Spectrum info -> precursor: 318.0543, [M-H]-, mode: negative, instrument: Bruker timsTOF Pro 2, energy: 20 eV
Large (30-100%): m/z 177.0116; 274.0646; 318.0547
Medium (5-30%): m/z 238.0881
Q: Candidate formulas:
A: C16H14ClNO4 (+1.4 ppm), C11H14ClF4NO3 (+5.5 ppm), C9H8F3N7O3 (-7.8 ppm), C13H18ClNO4S (-9.2 ppm); 75 CHNOPSFCl formulas within 10 ppm
Q: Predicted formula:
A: C16H14ClNO4
Q: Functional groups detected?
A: carboxylic acid, amide, benzene ring, pyrrolidine, furan, aryl chloride
Q: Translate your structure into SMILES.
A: O=C(O)C1CCCN1C(=O)c1ccc(-c2ccccc2Cl)o1
